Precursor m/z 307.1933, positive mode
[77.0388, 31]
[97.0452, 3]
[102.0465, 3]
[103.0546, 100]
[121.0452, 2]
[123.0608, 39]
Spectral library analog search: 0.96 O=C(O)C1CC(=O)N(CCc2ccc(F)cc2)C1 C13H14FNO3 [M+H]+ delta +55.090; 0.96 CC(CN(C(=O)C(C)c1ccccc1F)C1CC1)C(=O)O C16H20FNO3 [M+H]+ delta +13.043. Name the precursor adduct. [M+H]+. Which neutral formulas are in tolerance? C16H23FN4O (+1.4 ppm), C15H30O4S (-1.5 ppm), C18H26O4 (+9.5 ppm); 16 CHNOPSFCl formulas within 10 ppm. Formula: C16H23FN4O. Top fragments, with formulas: 123.0608 C8H8F+; 103.0546 C8H7+; 97.0452 C6H6F+; 77.0388 C6H5+. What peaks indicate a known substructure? 77.0388 = phenyl. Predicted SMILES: n1oc(CN(CCC)CCc2cccc(F)c2)nc1N(C)C. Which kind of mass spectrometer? Bruker timsTOF Pro 2. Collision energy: 60 eV. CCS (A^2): 169.4.
